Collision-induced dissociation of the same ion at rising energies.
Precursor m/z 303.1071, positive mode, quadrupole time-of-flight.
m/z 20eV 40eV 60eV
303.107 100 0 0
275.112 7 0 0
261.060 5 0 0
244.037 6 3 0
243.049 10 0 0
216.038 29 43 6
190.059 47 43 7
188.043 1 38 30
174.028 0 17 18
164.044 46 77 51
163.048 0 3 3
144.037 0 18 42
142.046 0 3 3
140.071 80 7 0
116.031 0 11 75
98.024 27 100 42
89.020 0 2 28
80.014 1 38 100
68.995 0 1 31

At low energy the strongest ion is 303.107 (C12H14F3N4O2+), but at high energy 80.014 (C4H2NO+) outgrows it.
adduct: [M+H]+
fragments: 243.049 C9H6F3N4O+, 216.038 C8H5F3N3O+, 190.059 C7H7F3N3+, 188.043 C7H5F3N3+, 174.028 C6H3F3N3+, 164.044 C5H5F3N3+, 144.037 C5H4F2N3+, 140.071 C7H10NO2+
formula: C12H13F3N4O2
smiles: CC(C)N1C(=O)CC(Nc2ccc(C(F)(F)F)nn2)C1=O
